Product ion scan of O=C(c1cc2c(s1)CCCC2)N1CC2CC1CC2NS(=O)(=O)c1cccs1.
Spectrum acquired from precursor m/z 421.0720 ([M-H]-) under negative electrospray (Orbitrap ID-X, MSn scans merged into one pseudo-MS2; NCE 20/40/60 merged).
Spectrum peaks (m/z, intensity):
<ions>
<pt mz="41.9981" intensity="13.4" ann="CNO-"/>
<pt mz="63.9619" intensity="49.8" ann="O2S-"/>
<pt mz="64.9698" intensity="6.3" ann="HO2S-"/>
<pt mz="77.9652" intensity="43.1" ann="NO2S-"/>
<pt mz="80.0500" intensity="14.0" ann="C5H6N-"/>
<pt mz="82.9957" intensity="91.5" ann="C4H3S-"/>
<pt mz="96.9987" intensity="10.8" ann="C4H3NS-"/>
<pt mz="137.0424" intensity="7.3" ann="C8H9S-"/>
<pt mz="146.9573" intensity="25.9" ann="C4H3O2S2-"/>
<pt mz="161.9682" intensity="43.9" ann="C4H4NO2S2-"/>
<pt mz="228.0149" intensity="7.5" ann="C9H10NO2S2-"/>
<pt mz="421.0704" intensity="100.0" ann="C19H21N2O3S3-"/>
</ions>
